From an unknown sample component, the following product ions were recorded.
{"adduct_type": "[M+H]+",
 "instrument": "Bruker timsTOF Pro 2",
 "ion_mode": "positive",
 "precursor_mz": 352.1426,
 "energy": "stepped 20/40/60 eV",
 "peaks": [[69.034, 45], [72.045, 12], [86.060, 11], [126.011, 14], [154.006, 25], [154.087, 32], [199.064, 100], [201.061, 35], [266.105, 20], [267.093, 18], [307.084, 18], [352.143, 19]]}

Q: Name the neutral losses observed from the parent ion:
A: C2H7N (dimethylamine or ethylamine) to 307.084
Q: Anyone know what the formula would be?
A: C17H22ClN3O3
Q: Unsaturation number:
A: 8
Q: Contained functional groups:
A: amide; benzene ring; aryl chloride
Q: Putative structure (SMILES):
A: CN(C)C(=O)c1cc(NC(=O)CCCNC(=O)C2CC2)ccc1Cl
